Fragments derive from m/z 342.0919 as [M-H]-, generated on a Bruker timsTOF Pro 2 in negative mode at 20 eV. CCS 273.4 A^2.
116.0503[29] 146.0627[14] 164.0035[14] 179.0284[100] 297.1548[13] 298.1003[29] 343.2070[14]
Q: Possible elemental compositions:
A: C19H18ClNO3 (+4.8 ppm), C14H18ClF4NO2 (+8.6 ppm), C9H18FN5O6S (+8.7 ppm); 75 CHNOPSFCl formulas within 10 ppm
Q: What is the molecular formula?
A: C19H18ClNO3
Q: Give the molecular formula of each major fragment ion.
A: 298.1003 C18H17ClNO-, 179.0284 C10H8ClO-, 116.0503 C8H6N-
Q: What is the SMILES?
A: CC(CC(=O)N1Cc2ccccc2C1)(C(=O)O)c1ccc(Cl)cc1
Q: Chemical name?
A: 2-(4-chlorophenyl)-4-(2,3-dihydro-1H-isoindol-2-yl)-2-methyl-4-oxobutanoic acid
